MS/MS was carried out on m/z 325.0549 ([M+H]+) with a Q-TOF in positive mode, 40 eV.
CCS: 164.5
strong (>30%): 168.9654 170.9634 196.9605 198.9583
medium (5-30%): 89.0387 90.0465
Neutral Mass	324.0473
Formula	C14H17BrN2O2
Precursor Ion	C14H18BrN2O2+
Fragments	196.9605 C8H6BrO+, 168.9654 C7H6Br+, 90.0465 C7H6+, 89.0387 C7H5+
Smiles	Cc1c(Br)cccc1C(=O)N(C)C1CCN(C)C1=O
Name	3-bromo-N,2-dimethyl-N-(1-methyl-2-oxopyrrolidin-3-yl)benzamide
